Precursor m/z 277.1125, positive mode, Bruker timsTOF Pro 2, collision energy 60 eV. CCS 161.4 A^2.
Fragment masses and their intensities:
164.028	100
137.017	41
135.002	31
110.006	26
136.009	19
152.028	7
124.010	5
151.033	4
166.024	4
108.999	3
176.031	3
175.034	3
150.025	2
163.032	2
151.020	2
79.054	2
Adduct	[M+H]+
Neutral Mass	276.1045
Precursor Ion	C13H17N4OS+
Fragments	164.028 C7H6N3S+, 152.028 C6H6N3S+, 137.017 C6H5N2S+, 136.009 C6H4N2S+, 135.002 C6H3N2S+
Formula	C13H16N4OS
Rdbe	8
Groups	amide, aniline nitrogen, piperidine, thiophene, pyrimidine
Name	6-methyl-1-{thieno[3,2-d]pyrimidin-4-yl}piperidine-3-carboxamide
Smiles	CC1CCC(C(N)=O)CN1c1ncnc2ccsc12
